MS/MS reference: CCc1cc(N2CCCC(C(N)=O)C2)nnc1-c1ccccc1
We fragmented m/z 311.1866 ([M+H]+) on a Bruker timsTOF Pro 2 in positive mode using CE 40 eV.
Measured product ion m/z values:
mass/charge:
94.0657,183.0925,200.1192,201.1028,212.1190,226.1342,236.1196,238.1350,250.1347,266.1656,276.1505,294.1610
Int.:
7.9,5.0,6.0,91.7,12.3,7.0,7.3,25.0,6.8,59.7,11.0,100.0
annotation:
C6H8N+,C12H11N2+,C12H14N3+,C12H13N2O+,C13H14N3+,C14H16N3+,C15H14N3+,C15H16N3+,C16H16N3+,C17H20N3+,C18H18N3+,C18H20N3O+
